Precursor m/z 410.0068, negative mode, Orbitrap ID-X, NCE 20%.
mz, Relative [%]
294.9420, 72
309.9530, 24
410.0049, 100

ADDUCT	[M-H]-
NEUTRAL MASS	411.0140
FORMULA	C17H18BrNO4S
SMILES	CC(C)C(NS(=O)(=O)c1ccc(-c2ccc(Br)cc2)cc1)C(=O)O
